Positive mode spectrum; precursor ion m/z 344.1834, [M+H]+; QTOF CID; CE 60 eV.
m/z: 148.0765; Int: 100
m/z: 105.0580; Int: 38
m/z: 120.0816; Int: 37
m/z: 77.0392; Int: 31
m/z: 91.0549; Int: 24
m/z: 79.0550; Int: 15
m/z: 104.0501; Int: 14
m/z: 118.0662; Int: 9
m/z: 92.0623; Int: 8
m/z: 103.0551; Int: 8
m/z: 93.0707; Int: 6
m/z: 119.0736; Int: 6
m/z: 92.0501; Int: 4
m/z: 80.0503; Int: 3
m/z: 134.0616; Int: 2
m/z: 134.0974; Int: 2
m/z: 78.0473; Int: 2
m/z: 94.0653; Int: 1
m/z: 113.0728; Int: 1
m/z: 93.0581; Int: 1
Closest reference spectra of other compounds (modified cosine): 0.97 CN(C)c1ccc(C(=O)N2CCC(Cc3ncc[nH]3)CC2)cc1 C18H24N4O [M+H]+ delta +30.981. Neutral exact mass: 343.1757. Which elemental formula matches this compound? C16H21N7O2. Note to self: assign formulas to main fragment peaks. 148.0765 C9H10NO+; 120.0816 C8H10N+; 105.0580 C7H7N+; 91.0549 C7H7+; 77.0392 C6H5+. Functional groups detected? amide, aniline nitrogen, benzene ring, piperazine. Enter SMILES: CN(C)c1ccc(C(=O)N2CCN(C(=O)Cn3cnnn3)CC2)cc1.
